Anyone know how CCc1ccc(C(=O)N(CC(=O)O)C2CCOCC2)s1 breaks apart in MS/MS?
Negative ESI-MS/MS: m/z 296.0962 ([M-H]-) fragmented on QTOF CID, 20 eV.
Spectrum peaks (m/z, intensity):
strong (>30%): 252.107 [C13H18NO2S-] 111.028 [C6H7S-] 168.049 [C8H10NOS-] 296.096 [C14H18NO4S-]
medium (5-30%): 222.096 [C12H16NOS-] 140.072 [C7H10NO2-] 110.061 [C6H8NO-] 125.043 204.086 [C12H14NS-] 195.085 167.041 [C8H9NOS-]
weak (<5%): 165.075 92.050 [C6H6N-]
